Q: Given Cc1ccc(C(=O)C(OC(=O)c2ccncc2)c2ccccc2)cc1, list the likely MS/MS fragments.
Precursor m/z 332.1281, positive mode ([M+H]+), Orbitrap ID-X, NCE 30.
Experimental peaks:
m/e, RA, Ion
332.1273, 0.19, C21H18NO3+
209.0958, 0.08, C15H13O+
181.1008, 0.28, C14H13+
133.0644, 0.08, C9H9O+
124.0388, 1.00, C6H6NO2+
